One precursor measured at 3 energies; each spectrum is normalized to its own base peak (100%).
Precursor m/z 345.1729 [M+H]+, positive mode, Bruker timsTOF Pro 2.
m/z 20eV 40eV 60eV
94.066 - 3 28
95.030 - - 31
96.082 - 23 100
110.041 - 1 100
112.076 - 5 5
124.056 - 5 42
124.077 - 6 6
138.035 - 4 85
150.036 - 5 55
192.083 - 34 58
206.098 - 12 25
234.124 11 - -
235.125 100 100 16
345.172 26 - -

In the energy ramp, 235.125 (C13H16FN2O+) starts as the base peak and 96.082 (C6H10N+) ends as it.
Can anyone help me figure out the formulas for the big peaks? 235.125 C13H16FN2O+, 234.124 C12H16N3O2+, 206.098 C12H13FNO+, 192.083 C11H11FNO+, 150.036 C8H5FNO+, 138.035 C7H5FNO+, 124.056 C7H7FN+, 110.041 C6H5FN+
Suggest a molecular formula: C18H21FN4O2
SMILES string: O=C(Nc1cccc(F)c1)C1CCN(Cc2noc(C3CC3)n2)CC1
